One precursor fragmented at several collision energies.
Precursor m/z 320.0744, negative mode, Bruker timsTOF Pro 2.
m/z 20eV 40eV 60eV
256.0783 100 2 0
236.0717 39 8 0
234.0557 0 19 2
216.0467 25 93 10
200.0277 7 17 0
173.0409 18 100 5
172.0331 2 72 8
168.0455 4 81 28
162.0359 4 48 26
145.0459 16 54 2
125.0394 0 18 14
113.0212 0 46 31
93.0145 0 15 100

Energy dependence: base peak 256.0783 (C15H11FNO2-) at low CE -> 93.0145 (C6H2F-) at high CE.
1. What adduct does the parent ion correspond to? [M-H]-
2. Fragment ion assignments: 256.0783 C15H11FNO2-; 236.0717 C15H10NO2-; 234.0557 C15H8NO2-; 216.0467 C12H7FNO2-; 173.0409 C11H6FO-; 172.0331 C11H5FO-; 168.0455 C11H6NO-; 162.0359 C9H5FNO-
3. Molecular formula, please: C16H13F2NO4
4. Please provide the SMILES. O=C(O)c1coc(C(=O)N(Cc2c(F)cccc2F)C2CC2)c1
